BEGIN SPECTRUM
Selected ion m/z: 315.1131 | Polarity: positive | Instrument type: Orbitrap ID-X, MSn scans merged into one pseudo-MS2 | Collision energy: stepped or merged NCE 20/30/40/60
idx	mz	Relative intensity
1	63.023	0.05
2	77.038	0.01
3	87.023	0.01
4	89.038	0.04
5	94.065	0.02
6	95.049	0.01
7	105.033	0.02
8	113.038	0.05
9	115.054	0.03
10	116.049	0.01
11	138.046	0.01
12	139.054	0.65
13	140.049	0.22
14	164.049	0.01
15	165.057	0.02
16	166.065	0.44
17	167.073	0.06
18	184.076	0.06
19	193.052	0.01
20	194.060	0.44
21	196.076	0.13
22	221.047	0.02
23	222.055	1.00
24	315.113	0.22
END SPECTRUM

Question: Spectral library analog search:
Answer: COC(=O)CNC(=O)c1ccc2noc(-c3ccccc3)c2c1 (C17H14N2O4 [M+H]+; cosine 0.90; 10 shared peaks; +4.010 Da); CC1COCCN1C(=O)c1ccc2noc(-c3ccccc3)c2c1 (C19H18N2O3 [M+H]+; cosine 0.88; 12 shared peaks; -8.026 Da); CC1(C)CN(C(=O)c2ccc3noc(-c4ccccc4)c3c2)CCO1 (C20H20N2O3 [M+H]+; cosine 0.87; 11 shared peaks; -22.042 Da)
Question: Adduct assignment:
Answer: [M+H]+
Question: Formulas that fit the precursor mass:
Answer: C14H19ClF4O (-0.7 ppm), C20H14N2O2 (+0.9 ppm), C17H15FN2O3 (-2.7 ppm); 29 CHNOPSFCl formulas within 5 ppm
Question: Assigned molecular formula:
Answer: C20H14N2O2
Question: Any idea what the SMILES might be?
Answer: O=C(Nc1ccccc1)c1ccc2noc(-c3ccccc3)c2c1
